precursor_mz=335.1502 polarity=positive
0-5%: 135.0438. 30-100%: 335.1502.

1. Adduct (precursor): [M+H]+
2. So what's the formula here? C19H18N4O2
3. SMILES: COc1ccc(-c2nc(CCn3c(C)nc4ccccc43)no2)cc1
4. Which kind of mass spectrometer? Orbitrap ID-X
5. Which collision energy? NCE 20%
